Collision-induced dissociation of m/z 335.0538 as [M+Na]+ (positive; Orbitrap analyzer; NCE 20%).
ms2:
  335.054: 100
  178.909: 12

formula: C17H12O6
